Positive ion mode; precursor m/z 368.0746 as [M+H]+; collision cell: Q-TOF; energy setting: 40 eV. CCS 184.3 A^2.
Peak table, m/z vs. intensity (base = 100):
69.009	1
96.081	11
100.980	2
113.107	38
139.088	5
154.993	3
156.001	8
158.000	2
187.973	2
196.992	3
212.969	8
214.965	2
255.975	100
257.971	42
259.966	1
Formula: C15H15ClFN5OS
Smiles: O=C(Nc1nnc(-c2c(F)cccc2Cl)s1)N1CC2CCC1CN2
